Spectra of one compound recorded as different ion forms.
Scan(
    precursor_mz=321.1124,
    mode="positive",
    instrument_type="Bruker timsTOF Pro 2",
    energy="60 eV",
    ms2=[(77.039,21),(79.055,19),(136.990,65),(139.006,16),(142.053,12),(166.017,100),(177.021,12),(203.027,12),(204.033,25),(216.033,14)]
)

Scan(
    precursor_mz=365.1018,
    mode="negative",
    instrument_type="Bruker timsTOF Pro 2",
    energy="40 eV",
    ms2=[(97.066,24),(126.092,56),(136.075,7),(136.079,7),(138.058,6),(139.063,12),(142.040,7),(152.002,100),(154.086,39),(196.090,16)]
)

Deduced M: 320.1051 from 321.1124 as [M+H]+, 320.1036 from 365.1018 as [M+HCOO]-.
1. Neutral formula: C15H17ClN4O2
2. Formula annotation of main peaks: from the [M+H]+ precursor, 204.033 C10H7ClN3+, 166.017 C7H5ClN3+, 136.990 C6H2ClN2+, 79.055 C6H7+, 77.039 C6H5+
3. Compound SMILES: C(#N)c1ccnc(N2CC3COCCC3(C(=O)NC)C2)c1Cl
